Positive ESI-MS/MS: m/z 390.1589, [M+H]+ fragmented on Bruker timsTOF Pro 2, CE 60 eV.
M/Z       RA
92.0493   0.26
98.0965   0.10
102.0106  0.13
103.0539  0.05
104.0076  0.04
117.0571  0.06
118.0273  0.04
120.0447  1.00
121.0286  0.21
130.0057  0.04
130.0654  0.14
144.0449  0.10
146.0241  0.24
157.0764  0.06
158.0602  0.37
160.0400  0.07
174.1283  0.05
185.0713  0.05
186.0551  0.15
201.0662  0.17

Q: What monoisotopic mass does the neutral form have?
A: 389.1506
Q: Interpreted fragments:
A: 158.0602 C10H8NO+; 120.0447 C7H6NO+; 92.0493 C6H6N+
Q: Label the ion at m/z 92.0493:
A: C6H6N+
Q: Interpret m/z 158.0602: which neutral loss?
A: C10H17ClN2O2
Q: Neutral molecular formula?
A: C20H24ClN3O3
Q: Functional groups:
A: amide; benzene ring; aryl chloride
Q: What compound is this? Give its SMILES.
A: Cc1noc(Cl)c1CCC(=O)Nc1ccc(C(=O)N2CCCCCC2)cc1
